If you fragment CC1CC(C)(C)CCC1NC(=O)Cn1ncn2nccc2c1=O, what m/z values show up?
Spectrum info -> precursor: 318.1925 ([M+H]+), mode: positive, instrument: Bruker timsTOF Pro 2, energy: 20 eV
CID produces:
177.0416 100
318.1929 38
149.0467 34
194.0681 24
142.1600 21
125.1335 7
69.0702 4
83.0858 4
